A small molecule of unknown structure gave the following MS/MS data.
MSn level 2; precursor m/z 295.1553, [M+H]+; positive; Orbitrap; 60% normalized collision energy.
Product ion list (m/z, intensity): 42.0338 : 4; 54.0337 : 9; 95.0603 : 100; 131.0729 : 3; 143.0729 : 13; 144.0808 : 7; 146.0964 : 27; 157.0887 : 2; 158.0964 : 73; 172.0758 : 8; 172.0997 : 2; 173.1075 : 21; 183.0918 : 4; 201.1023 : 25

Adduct [M+H]+ -> M = 295.1553 - 1.0073 = 294.1480 Da
Formula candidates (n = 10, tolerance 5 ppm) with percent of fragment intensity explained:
C17H18N4O -0.1 ppm, 100%
C9H20ClFN8 -1.1 ppm, 99%
C14H19FN4O2 -4.0 ppm, 99%
C12H18F4N4 +4.3 ppm, 44%
Fragment-based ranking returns C17H18N4O; error = -0.1 ppm, RDBE = 11.
So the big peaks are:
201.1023 C12H13N2O+, loss of C5H6N2
173.1075 C11H13N2+, loss of C6H6N2O
172.0758 C11H10NO+, loss of C6H9N3
158.0964 C11H12N+, loss of C6H7N3O
146.0964 C10H12N+, loss of C7H7N3O
144.0808 C10H10N+, loss of C7H9N3O
143.0729 C10H9N+, loss of C7H10N3O
95.0603 C5H7N2+, loss of C12H12N2O
54.0337 C3H4N+, loss of C14H15N3O
Matched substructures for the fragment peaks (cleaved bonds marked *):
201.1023 *N1CCc2c(c3ccccc3n2C)C1=O
172.0758 *Cc1c(C(*)=O)c2ccccc2n1C
158.0964 *CCc1c(*)c2ccccc2n1C
146.0964 *Cc1c(*)c2ccccc2n1C
Best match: alosetron (C17H18N4O), SMILES Cc1[nH]cnc1CN1CCc2c(c3ccccc3n2C)C1=O
